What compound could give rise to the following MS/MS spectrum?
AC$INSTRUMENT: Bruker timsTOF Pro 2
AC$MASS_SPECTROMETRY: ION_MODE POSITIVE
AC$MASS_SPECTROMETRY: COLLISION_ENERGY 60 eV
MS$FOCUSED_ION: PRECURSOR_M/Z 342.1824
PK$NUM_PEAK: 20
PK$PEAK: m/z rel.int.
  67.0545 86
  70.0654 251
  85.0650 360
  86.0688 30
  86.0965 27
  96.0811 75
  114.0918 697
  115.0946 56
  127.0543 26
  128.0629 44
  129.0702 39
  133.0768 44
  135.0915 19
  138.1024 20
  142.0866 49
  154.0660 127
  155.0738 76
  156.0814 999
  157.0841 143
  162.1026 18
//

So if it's [M+H]+, the molecule itself is 342.1824 - 1.0073 = 341.1751 Da.
41 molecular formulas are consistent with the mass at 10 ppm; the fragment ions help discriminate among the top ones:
C10H28N7O2PS -3.4 ppm, 94%
C19H23N3O3 +3.5 ppm, 93%
C13H24N7O2P +6.5 ppm, 93%
Candidate C19H23N3O3 preferred (+3.5 ppm, RDBE 10); candidates such as C10H28N7O2PS achieve the same coverage only with more heteroatom kinds.
Interpretation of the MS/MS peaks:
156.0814 C11H10N+, loss of C8H14N2O3
154.0660 C11H8N+, loss of C8H16N2O3
114.0918 C6H12NO+, loss of C13H12N2O2
85.0650 C5H9O+, loss of C14H15N3O2
70.0654 C4H8N+, loss of C15H16N2O3
Compound: O=C(CN1CCCCC(O)C1=O)NCCc1cccc2cccnc12; Formula: C19H23N3O3
